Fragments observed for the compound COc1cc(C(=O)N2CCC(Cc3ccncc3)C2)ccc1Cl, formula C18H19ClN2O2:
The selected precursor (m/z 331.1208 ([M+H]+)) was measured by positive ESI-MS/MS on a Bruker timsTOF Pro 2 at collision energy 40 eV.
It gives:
169.0058:100[C8H6ClO2+] 146.0974:24[C10H12N+] 141.0111:13[C7H6ClO+] 144.0815:8[C10H10N+] 131.0737:7[C9H9N+] 130.0660:7[C9H8N+] 331.1221:6[C18H20ClN2O2+] 118.0659:5[C8H8N+] 132.0810:5[C9H10N+] 93.0583:5[C6H7N+] 238.0633:4[C12H13ClNO2+] 154.9903:3[C7H4ClO2+] 117.0583:3[C8H7N+] 224.0482:2[C11H11ClNO2+] 106.0661:2[C7H8N+]
CCS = 184.1
